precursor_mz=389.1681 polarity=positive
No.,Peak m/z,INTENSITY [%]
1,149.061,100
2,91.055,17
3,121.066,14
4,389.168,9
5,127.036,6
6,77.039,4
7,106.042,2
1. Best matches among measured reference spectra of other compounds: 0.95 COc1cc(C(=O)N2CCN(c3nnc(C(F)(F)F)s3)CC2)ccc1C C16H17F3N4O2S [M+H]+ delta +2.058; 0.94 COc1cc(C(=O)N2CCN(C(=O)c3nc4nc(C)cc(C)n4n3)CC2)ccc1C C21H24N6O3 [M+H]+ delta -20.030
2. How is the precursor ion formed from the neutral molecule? [M+H]+
3. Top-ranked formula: C21H22F2N2O3
4. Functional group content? amide, methoxy, benzene ring, piperazine, aryl fluoride
5. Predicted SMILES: C1CN(C(=O)Cc2ccc(F)c(F)c2)CCN1C(=O)c1ccc(C)c(OC)c1
6. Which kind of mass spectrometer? Bruker timsTOF Pro 2
7. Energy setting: 20/40/60 eV combined
8. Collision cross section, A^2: 189.6
